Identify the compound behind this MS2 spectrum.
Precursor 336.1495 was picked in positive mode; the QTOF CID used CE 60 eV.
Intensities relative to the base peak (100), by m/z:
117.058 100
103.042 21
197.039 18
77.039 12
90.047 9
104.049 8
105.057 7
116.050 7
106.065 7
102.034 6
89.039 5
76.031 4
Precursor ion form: [M+H]+
Formula: C15H21N5O2S
What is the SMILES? CC(C)N(C1CCC1)S(=O)(=O)c1cccc(-c2nnnn2C)c1
